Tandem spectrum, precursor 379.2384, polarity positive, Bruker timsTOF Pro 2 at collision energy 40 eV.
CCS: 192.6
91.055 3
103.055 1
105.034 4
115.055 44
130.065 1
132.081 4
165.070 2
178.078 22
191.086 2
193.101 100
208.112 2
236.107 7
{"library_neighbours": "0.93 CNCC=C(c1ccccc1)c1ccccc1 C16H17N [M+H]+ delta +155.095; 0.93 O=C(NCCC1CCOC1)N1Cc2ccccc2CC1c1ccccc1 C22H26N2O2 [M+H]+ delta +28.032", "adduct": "[M+H]+", "neutral_mass": "378.2307", "candidate_formulas": "C17H30N8S (-0.8 ppm), C24H30N2O2 (+1.0 ppm), C21H31FN2O3 (-2.0 ppm), C14H31FN8OS (-3.8 ppm), C21H31F5 (-9.2 ppm); 36 CHNOPSFCl formulas within 10 ppm", "formula": "C24H30N2O2", "precursor_ion": "C24H31N2O2+", "smiles": "CC1CC(CCNC(=O)N2Cc3ccccc3CC2c2ccccc2)CCO1"}
